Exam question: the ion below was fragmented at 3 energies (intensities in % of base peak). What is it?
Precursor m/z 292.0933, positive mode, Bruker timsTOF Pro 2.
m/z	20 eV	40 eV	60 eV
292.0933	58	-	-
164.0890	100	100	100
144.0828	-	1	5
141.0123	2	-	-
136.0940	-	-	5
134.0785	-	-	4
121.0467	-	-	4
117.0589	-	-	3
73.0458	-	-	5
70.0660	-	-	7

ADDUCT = [M+H]+
FORMULA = C11H15F2N3O2S
SMILES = CC1(C(F)F)CN(CC(=O)Nc2nccs2)CCO1
NAME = 2-[2-(difluoromethyl)-2-methylmorpholin-4-yl]-N-(1,3-thiazol-2-yl)acetamide
